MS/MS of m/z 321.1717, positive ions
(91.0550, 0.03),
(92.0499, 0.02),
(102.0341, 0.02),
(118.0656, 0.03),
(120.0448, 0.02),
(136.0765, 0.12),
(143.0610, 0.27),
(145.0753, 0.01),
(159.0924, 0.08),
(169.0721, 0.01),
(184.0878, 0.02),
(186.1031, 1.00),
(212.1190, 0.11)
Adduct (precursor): [M+H]+
What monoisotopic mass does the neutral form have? 320.1637
Formula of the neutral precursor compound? C19H20N4O
Exercise: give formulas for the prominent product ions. 212.1190 C13H14N3+; 186.1031 C11H12N3+; 159.0924 C10H11N2+; 143.0610 C9H7N2+; 136.0765 C8H10NO+
SMILES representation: Cc1nc2ccccc2nc1N1CCN(c2ccccc2O)CC1
MS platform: Bruker timsTOF Pro 2
Energy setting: 40 eV
CCS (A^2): 175.1
